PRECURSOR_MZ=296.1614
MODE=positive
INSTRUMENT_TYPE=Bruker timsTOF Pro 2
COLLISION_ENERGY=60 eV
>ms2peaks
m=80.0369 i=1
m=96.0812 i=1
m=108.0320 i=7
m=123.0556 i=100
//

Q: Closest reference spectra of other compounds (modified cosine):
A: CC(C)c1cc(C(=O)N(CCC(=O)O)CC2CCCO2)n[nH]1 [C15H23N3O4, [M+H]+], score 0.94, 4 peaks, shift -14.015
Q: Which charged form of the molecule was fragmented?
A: [M+H]+
Q: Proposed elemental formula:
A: C14H21N3O4
Q: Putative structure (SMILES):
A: CCc1cc(C(=O)N(CCC(=O)O)CC2CCCO2)n[nH]1
